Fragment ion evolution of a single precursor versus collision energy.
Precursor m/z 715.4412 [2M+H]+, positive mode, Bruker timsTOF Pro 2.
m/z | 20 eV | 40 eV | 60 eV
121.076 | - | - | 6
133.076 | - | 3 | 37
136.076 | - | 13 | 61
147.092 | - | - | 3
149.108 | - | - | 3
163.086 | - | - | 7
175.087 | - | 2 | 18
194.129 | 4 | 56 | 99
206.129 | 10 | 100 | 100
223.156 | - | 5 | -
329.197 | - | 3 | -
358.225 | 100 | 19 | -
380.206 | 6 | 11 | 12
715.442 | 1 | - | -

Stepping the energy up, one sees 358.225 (C19H28N5O2+) lose its lead to 206.129 (C11H16N3O+).
{"fragments": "358.225 C19H28N5O2+; 206.129 C11H16N3O+; 194.129 C10H16N3O+; 175.087 C10H11N2O+; 136.076 C8H10NO+; 133.076 C8H9N2+", "formula": "C19H27N5O2", "smiles": "CC(C)c1[nH]ccc1C(=O)NCC1CCC(=O)N(C)C1c1cnn(C)c1"}
